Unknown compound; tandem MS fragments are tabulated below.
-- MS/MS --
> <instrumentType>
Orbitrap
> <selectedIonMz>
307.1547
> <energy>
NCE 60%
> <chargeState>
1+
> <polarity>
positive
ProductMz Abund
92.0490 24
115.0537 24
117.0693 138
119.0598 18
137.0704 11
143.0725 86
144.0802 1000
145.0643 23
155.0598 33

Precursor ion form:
[M+H]+
Anyone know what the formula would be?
C18H18N4O
Suggested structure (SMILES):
O=C(NCCc1c[nH]c2ccccc12)c1cc(C2CC2)ncn1
